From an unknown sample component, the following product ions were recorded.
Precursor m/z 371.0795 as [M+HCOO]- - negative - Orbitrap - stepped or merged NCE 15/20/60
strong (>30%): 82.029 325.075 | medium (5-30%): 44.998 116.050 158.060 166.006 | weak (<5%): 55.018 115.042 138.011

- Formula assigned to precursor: C19H16ClN2O4-
- Main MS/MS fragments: 158.060 C10H8NO-, 116.050 C8H6N-, 82.029 C4H4NO-
- Note: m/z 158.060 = C10H8NO-
- Give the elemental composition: C18H15ClN2O2
- Which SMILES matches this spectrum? c1(-c2noc(C)c2C(=O)NCc2ccc(Cl)cc2)ccccc1
- Substance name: N-(4-chlorobenzyl)-5-methyl-3-phenyl-4-isoxazolecarboxamide
